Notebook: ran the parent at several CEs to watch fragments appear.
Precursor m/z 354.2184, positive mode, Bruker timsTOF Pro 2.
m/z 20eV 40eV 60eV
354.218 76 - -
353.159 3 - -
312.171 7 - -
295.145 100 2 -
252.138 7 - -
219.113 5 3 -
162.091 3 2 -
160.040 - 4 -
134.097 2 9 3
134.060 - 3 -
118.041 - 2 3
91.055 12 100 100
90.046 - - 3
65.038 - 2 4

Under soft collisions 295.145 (C18H19N2O2+) leads; under hard collisions 91.055 (C7H7+) leads.
1. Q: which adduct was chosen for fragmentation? [M+H]+
2. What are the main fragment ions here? 295.145 C18H19N2O2+, 91.055 C7H7+
3. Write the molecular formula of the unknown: C21H27N3O2
4. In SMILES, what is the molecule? CCN(Cc1ccccc1)C(=O)c1ccc(CNC(=O)NC(C)C)cc1
